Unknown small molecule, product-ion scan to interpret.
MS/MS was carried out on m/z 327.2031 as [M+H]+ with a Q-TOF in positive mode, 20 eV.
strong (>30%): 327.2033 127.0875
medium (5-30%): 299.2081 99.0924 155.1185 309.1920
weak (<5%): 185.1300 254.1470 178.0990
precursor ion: C15H27N4O4+
formula: C15H26N4O4
smiles: N1(C(=O)CN2CCN(C)C(=O)C2)CCCC(O)(CC(=O)NC)C1
